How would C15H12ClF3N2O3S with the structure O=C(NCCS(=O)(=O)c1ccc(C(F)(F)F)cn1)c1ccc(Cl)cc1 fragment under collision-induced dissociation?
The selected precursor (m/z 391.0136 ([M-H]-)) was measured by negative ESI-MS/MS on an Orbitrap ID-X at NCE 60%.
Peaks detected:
BEGIN PEAKS
	41.9983; 24 <CNO->
	111.0006; 20 <C6H4Cl->
	121.0207; 2
	139.0112; 5
	159.0173; 6
	161.0331; 23
	162.0171; 30
	167.0057; 2
	187.0120; 100
	229.0166; 2
	252.0024; 3
	259.0070; 6
	279.0125; 2
	299.0191; 39
END PEAKS
